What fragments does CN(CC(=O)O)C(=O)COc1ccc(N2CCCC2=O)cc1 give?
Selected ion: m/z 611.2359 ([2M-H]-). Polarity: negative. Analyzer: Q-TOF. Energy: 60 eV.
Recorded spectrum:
Product m/z	Abundance
176.072	100
188.072	8
216.067	7
160.076	4
